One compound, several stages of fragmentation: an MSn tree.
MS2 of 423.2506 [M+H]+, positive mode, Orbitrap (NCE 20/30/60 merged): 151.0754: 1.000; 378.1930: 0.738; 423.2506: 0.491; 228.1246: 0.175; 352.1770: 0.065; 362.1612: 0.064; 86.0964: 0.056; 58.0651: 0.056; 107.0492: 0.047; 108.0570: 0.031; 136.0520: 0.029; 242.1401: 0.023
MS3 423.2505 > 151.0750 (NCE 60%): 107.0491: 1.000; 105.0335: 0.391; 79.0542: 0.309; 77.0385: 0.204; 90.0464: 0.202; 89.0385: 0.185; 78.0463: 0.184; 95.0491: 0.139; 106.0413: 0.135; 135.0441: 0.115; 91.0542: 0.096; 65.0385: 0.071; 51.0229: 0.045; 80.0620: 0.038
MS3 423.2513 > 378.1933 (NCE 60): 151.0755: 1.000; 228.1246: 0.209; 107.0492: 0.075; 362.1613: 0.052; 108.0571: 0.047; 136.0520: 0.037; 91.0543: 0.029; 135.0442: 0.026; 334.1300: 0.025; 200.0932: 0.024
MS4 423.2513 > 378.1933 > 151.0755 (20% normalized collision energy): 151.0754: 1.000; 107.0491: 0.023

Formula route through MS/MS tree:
C23H31N6O2+ -(C14H20N6)-> C9H11O2+
C23H31N6O2+ -(C2H7N)-> C21H24N5O2+ -(C12H13N5)-> C9H11O2+
- From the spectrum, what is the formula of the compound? C23H30N6O2
- SMILES: COc1ccc(Cc2nc3c4c(C)c(C)n(CCCN(C)C)c4ncn3n2)cc1OC
